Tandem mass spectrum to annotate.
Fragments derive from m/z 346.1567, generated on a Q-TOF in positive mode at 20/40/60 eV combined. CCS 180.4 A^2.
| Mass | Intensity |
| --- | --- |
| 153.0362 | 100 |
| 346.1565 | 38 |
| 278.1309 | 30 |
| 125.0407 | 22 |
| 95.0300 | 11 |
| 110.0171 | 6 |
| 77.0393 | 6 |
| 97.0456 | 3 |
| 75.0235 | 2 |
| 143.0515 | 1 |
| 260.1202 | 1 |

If [M+H]+ is correct, the neutral compound is 346.1567 - 1.0073 = 345.1494 Da.
Note: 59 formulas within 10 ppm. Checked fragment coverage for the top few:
C11H20FN9OS -0.4 ppm, 100%
C18H20FN3O3 +1.6 ppm, 100%
C15H21F2N3O4 -1.7 ppm, 100%
C16H22F3N3S +2.2 ppm, 100%
C11H17F2N9O2 +6.1 ppm, 100%
On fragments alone C18H20FN3O3 and C15H21F2N3O4 are a draw. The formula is C18H20FN3O3 (+1.6 ppm, RDBE 10).
Fragment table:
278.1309 C14H17FN3O2+, loss of C4H4O
153.0362 C8H6FO2+, loss of C10H15N3O
125.0407 C7H6FO+, loss of C11H15N3O2
95.0300 C6H4F+, loss of C12H17N3O3
Formula C18H20FN3O3 - structure COc1cc(C(=O)N2CCCC(c3noc(C4CC4)n3)C2)ccc1F.
